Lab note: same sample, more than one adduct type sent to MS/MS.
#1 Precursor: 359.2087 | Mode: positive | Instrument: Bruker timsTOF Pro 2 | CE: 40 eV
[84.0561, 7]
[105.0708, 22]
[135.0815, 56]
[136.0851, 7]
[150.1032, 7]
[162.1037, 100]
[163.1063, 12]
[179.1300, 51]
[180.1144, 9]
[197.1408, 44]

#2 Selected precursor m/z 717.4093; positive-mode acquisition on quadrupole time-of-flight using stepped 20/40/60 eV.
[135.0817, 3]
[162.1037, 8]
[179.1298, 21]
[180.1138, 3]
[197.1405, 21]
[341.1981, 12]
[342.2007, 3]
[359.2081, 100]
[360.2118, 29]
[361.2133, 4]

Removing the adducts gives 358.2014 from 359.2087 as [M+H]+; 358.2010 from 717.4093 as [2M+H]+.
Q: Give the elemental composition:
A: C19H26N4O3
Q: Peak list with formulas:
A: from the [2M+H]+ precursor, 359.2081 C19H27N4O3+; 341.1981 C19H25N4O2+; 197.1405 C9H17N4O+; 179.1298 C9H15N4+; 162.1037 C9H12N3+
Q: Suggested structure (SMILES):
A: COc1ccc(C)cc1CC(=O)NCC1CC(c2nncn2C)CC1O
